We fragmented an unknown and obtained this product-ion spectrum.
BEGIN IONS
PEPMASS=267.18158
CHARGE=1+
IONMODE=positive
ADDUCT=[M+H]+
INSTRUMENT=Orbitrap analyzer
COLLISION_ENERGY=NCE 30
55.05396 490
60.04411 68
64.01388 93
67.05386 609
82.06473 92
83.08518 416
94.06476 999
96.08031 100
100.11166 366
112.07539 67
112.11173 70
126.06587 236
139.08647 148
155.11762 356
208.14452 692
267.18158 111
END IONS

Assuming [M+H]+, subtracting the adduct gives 267.18158 - 1.0073 = 266.1743 Da for the neutral.
Of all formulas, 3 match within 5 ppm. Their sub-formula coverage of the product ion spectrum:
C13H22N4O2 +0.1 ppm, 98%
C8H23ClN8 +3.3 ppm, 42%
C10H23FN4O3 -4.2 ppm, 44%
Highest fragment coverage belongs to C13H22N4O2, which deviates by +0.1 ppm and has RDBE 5.
Reading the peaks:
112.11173 C7H14N+, loss of C6H9N3O2
100.11166 C6H14N+, loss of C7H9N3O2
96.08031 C6H10N+, loss of C7H13N3O2
94.06476 C6H8N+, loss of C7H15N3O2
83.08518 C6H11+, loss of C7H12N4O2
82.06473 C5H8N+, loss of C8H15N3O2
67.05386 C5H7+, loss of C8H16N4O2
60.04411 C2H6NO+, loss of C11H17N3O
55.05396 C4H7+, loss of C9H16N4O2
Annotated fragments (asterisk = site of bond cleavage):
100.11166 *NCC(*)CC(C)C
96.08031 *NCC(*)CC(C)C
83.08518 *CC(*)CC(C)C
67.05386 *C(*)CC(C)C
Best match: CC(C)CC(O)CNC(=O)Cn1cc(C2CC2)nn1 [C13H22N4O2]
